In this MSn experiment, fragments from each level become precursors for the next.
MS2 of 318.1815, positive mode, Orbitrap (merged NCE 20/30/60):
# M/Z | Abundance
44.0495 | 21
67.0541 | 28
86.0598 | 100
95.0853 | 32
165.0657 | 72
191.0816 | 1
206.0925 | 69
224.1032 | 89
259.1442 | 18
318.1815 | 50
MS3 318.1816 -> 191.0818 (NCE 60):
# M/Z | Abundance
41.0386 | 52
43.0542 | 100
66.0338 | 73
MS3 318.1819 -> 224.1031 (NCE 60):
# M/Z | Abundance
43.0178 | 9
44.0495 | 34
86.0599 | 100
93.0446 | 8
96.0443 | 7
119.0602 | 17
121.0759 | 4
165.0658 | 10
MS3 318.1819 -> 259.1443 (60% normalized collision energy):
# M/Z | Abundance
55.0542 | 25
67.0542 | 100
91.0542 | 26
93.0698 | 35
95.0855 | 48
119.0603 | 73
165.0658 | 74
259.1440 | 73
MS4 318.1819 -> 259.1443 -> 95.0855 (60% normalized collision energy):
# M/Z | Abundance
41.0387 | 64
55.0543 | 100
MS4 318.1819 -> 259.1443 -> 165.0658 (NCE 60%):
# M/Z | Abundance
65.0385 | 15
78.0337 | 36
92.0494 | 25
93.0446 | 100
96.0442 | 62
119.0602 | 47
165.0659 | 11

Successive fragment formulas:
C17H24N3O3+ -(C7H13NO)-> C10H11N2O2+
C17H24N3O3+ -(C7H10)-> C10H14N3O3+
C17H24N3O3+ -(C2H5NO)-> C15H19N2O2+ -(C8H8N2O2)-> C7H11+
C17H24N3O3+ -(C2H5NO)-> C15H19N2O2+ -(C7H10)-> C8H9N2O2+
By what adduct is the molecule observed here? [M+H]+
Give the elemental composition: C17H23N3O3
Structure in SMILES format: CC(=O)N1CCN(c2cccc(C(=O)O)n2)CC12CCCCC2
